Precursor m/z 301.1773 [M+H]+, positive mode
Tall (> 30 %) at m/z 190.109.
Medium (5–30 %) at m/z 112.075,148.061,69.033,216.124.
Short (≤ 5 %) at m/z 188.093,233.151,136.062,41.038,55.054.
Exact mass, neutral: 300.1699. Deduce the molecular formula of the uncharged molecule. C15H20N6O. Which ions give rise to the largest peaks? 216.124 C11H14N5+, 190.109 C9H12N5+, 148.061 C6H6N5+, 112.075 C6H10NO+, 69.033 C4H5O+. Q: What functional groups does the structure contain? amide; pyrrolidine; pyrazole; pyrimidine. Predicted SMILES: O=C(NCCn1ncc2c(N3CCCC3)ncnc21)C1CC1. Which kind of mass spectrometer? Orbitrap ID-X. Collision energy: 60% (normalized).
